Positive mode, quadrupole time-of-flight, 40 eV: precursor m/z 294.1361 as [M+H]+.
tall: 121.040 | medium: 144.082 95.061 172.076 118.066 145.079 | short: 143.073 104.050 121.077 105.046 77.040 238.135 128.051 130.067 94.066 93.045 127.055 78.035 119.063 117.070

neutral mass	293.1277
formula	C16H15N5O
diagnostic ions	77.040 = phenyl
groups	amide, benzene ring, pyridine
smiles	Cc1c(CC(=O)Nc2ccncc2)nnn1-c1ccccc1
